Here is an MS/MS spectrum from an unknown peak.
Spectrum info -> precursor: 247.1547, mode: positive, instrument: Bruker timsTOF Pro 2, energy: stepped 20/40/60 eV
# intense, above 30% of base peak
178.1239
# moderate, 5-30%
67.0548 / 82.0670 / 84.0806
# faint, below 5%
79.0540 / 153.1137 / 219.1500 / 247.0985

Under [M+H]+, neutral M equals 247.1547 - 1.0073 = 246.1474 Da.
The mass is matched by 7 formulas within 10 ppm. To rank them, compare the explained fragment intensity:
C13H18N4O -2.6 ppm, 100%
C10H19FN4O2 -7.2 ppm, 100%
C11H23N2O2P -9.3 ppm, 32%
C13H23FOS +8.4 ppm, 9%
C13H26S2 -0.7 ppm, 5%
Coverage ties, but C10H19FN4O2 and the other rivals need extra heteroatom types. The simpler C13H18N4O is right (-2.6 ppm; RDBE 7).
Major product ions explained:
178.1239 C11H16NO+, loss of C2H3N3
153.1137 C7H13N4+, loss of C6H6O
84.0806 C5H10N+, loss of C8H9N3O
82.0670 C5H8N+, loss of C8H11N3O
67.0548 C5H7+, loss of C8H12N4O
Cleaved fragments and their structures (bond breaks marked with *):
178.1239 *CC1CCCN1C(=O)C1CC=CC1
153.1137 *N1CCCC1Cn1ccnn1
84.0806 *CC1CCCN1*
82.0670 *CC1CCCN1*
Our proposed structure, O=C(C1CC=CC1)N1CCCC1Cn1ccnn1, matches the formula C13H18N4O.
